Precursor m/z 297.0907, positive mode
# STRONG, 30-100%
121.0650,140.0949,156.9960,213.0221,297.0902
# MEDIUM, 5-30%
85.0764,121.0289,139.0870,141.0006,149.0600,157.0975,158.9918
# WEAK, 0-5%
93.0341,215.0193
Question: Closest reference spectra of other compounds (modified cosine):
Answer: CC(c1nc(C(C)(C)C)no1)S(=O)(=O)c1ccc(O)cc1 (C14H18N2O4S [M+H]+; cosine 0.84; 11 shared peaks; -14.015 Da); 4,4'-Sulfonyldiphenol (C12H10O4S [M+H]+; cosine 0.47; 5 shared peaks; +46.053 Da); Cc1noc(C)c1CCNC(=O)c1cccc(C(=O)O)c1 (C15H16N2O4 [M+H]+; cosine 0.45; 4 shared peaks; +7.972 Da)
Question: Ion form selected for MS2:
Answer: [M+H]+
Question: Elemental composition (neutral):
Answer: C13H16N2O4S
Question: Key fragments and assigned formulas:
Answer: 156.9960 C6H5O3S+; 141.0006 C6H5O2S+; 140.0949 C7H12N2O+; 139.0870 C7H11N2O+; 85.0764 C4H9N2+
Question: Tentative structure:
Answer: CC(C)c1noc(C(C)S(=O)(=O)c2ccc(O)cc2)n1
Question: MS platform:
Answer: Bruker timsTOF Pro 2
Question: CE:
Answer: 20 eV
Question: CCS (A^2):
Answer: 164.2
